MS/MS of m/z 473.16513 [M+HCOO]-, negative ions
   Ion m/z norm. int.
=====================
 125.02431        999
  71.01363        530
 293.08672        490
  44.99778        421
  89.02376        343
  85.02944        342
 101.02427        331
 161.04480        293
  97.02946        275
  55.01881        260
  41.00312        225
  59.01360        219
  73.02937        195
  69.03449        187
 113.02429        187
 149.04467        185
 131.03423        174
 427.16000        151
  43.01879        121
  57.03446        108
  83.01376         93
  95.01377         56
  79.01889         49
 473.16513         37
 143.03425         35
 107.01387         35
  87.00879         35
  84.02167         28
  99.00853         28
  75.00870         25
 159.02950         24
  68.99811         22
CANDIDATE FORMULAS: C15H33N4O4PS2 (-2.7 ppm), C20H28O10 (-3.1 ppm), C13H28N6O8S (-4.7 ppm), C25H21FN4O2 (+4.8 ppm); 91 CHNOPSFCl formulas within 5 ppm
FORMULA: C20H28O10
FRAGMENTS: 293.08672 C11H17O9-, 125.02431 C6H5O3-, 71.01363 C3H3O2-
CLASS: Fatty Acyls / Fatty acyl glycosides
NP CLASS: Shikimates and Phenylpropanoids / Phenylpropanoids (C6-C3) / Cinnamic acids and derivatives
SMILES: OCC1OC(OCC2OC(OCC=Cc3ccccc3)C(O)C(O)C2O)C(O)C1O
NAME: Rosarin
MAIN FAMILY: Crassulaceae
INSTRUMENT: Orbitrap ID-X, MSn scans merged into one pseudo-MS2
COLLISION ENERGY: NCE 20/30/40/60 merged
